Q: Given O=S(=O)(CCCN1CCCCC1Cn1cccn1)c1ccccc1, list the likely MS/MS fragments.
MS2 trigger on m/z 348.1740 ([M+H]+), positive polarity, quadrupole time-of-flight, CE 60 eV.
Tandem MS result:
above 30% of base peak: 77.040 [C6H5+]; 125.006 [C6H5OS+]; 141.001 [C6H5O2S+]. 5-30%: 96.082 [C6H10N+]; 97.012 [C5H5S+]; 110.097 [C7H12N+]; 138.128 [C9H16N+]; 183.048 [C9H11O2S+].
CCS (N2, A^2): 176.8
